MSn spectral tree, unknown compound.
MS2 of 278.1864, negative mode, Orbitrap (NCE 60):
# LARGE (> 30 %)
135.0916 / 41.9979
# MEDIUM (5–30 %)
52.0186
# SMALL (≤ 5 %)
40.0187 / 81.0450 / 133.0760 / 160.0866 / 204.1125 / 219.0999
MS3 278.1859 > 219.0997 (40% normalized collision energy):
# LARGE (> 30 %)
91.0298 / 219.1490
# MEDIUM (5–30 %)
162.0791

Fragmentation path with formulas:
C15H24N3O2- -(C4H11)-> C11H13N3O2-
Question: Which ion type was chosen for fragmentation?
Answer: [M-H]-
Question: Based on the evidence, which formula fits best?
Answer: C15H25N3O2
Question: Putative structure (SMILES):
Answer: CCC(C)C(CO)NC(=O)c1n[nH]c2c1CCCCC2
